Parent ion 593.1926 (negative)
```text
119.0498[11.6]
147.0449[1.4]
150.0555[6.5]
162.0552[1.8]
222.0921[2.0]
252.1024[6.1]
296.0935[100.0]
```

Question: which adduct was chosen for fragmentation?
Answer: [2M-H]-
Question: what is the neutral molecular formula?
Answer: C17H15NO4
Question: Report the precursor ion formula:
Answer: C34H29N2O8-
Question: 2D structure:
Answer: c1ccc2c(c1)OCC2C(=O)NCc1cccc(C(=O)O)c1
Question: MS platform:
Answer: Bruker timsTOF Pro 2
Question: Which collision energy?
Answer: stepped 20/40/60 eV
Question: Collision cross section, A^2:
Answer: 253.9
